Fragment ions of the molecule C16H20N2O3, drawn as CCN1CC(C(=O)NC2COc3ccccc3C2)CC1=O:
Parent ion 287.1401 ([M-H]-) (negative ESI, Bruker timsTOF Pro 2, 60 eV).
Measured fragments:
[82.029,17%]
[82.064,3%]
[93.034,52%]
[98.024,100%]
[107.052,21%]
[117.034,6%]
[119.049,22%]
[119.058,10%]
[123.031,11%]
[124.039,10%]
[126.055,16%]
[130.066,9%]
[138.057,6%]
